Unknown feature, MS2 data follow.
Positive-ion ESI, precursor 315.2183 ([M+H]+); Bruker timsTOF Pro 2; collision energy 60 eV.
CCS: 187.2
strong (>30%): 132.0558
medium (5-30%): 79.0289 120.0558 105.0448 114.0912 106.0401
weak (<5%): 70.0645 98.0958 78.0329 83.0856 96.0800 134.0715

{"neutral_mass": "314.2107", "precursor_ion": "C18H27N4O+", "fragments": "132.0558 C7H6N3+; 120.0558 C6H6N3+; 114.0912 C6H12NO+; 98.0958 C6H12N+; 70.0645 C4H8N+", "formula": "C18H26N4O", "rdbe": "8", "groups": "tertiary amine; piperidine; imidazole", "smiles": "c1cn2c(CN3CCC(OC4CCCCC4)CC3)cnc2cn1", "name": "4-(cyclohexyloxy)-1-({imidazo[1,2-a]pyrazin-3-yl}methyl)piperidine"}
